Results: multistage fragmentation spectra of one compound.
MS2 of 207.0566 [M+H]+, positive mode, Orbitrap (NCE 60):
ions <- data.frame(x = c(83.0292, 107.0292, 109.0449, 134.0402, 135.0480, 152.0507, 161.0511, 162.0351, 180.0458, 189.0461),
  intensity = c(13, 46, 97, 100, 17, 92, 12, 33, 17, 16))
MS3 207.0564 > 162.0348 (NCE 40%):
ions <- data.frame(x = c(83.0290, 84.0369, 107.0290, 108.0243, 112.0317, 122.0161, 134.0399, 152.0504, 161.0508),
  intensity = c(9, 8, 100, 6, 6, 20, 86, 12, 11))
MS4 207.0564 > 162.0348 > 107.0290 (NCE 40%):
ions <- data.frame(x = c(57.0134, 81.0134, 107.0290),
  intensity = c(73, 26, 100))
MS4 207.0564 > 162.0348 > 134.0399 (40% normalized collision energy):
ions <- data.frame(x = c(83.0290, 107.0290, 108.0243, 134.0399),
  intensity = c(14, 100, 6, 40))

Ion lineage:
C10H8FN2O2+ -(CH3NO)-> C9H5FNO+ -(C2HNO)-> C7H4F+
C10H8FN2O2+ -(CH3NO)-> C9H5FNO+ -(CO)-> C8H5FN+
1. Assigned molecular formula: C10H7FN2O2
2. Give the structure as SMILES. O=C(O)c1cc(F)ccc1-n1ccnc1
3. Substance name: 5-fluoro-2-(1H-imidazol-1-yl)benzoic acid
